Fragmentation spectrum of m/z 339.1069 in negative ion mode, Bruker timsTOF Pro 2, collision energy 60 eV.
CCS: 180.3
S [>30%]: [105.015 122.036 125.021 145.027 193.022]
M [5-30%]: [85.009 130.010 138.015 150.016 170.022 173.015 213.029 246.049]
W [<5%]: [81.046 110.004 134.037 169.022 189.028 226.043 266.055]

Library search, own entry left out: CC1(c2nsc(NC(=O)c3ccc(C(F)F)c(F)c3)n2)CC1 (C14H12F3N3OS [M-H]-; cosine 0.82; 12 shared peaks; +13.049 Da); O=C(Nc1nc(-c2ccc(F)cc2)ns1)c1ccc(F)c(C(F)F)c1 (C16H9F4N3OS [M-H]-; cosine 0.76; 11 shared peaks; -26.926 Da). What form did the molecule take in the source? [M-H]-. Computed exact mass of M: 340.1147. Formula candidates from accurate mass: C15H15F3N4O2 (-1.6 ppm), C12H24N2O5S2 (+4.4 ppm), C14H21N4O2PS (+5.6 ppm); 78 CHNOPSFCl formulas within 10 ppm. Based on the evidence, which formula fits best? C15H15F3N4O2. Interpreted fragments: 170.022 C8H3F3N-, 150.016 C8H2F2N-, 145.027 C7H4F3-, 138.015 C7H2F2N-, 125.021 C7H3F2-, 122.036 C5H4N3O-, 105.015 C7H2F-, 81.046 C4H5N2-. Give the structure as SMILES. CNC(=O)Cn1nc(NC(=O)c2ccc(C(F)F)c(F)c2)cc1C.
